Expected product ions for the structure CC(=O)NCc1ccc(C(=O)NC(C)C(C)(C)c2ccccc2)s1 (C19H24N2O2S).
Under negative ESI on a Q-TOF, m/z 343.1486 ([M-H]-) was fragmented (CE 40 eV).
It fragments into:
m/z = 97.0004 112.0227 115.0088 120.0452 154.0332
Relative = 3 43 4 11 100
ann = [C4H3NS-] [C5H6NS-] - - [C7H8NOS-]
